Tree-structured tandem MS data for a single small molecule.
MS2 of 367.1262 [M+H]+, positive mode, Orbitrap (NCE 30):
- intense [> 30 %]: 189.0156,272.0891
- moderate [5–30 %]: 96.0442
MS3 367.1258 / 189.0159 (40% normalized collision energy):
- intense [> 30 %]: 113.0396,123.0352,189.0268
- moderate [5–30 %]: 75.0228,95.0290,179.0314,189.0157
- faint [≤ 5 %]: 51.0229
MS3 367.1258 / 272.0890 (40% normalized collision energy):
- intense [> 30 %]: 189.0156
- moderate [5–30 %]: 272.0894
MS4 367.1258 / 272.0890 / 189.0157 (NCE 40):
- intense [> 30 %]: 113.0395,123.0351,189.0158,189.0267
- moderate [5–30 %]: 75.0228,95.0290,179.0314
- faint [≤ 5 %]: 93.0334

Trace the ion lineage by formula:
C18H18F3N2O3+, minus C10H14N2O gives C8H4F3O2+
C18H18F3N2O3+, minus C5H5NO gives C13H13F3NO2+, minus C5H9N gives C8H4F3O2+
Give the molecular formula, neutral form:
C18H17F3N2O3
Annotated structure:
O=C(c1ccc(OC(F)(F)F)cc1)N1CCCC(Oc2ccncc2)C1
